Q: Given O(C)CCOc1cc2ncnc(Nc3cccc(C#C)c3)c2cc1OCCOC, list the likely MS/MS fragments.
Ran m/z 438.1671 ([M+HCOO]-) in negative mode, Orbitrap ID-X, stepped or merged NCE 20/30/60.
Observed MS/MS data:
strong (>30%): 392.1612 [C22H22N3O4-] 333.1129 274.0612 [C16H8N3O2-] 246.0657
medium (5-30%): 302.0926 [C18H12N3O2-] 275.0696
